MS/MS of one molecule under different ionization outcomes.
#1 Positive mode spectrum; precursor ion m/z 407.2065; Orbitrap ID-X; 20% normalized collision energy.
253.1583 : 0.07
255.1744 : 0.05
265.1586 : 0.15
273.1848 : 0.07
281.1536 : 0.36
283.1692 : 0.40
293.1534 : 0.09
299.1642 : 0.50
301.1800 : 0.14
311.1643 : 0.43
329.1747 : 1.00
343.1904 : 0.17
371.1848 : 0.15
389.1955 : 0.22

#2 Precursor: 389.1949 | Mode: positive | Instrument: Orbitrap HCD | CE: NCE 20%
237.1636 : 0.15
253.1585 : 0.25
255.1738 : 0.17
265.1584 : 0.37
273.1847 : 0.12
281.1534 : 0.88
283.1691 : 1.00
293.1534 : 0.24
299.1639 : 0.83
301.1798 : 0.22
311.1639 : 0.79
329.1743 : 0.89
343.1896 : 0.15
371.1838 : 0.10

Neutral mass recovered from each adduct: 406.1992 from 407.2065 as [M+H]+; 406.1982 from 389.1949 as [M+H-H2O]+.
Question: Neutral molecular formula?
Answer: C22H30O7
Question: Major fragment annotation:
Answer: from the [M+H]+ precursor, 329.1747 C20H25O4+; 311.1643 C20H23O3+; 299.1642 C19H23O3+; 283.1692 C19H23O2+; 281.1536 C19H21O2+
Question: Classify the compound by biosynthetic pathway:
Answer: Terpenoids; Diterpenoids
Question: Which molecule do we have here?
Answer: Lasiokaurin
Question: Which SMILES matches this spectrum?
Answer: C=C1C(=O)C23C(O)C1CCC2C12COC3(O)C(O)C1C(C)(C)CCC2OC(C)=O
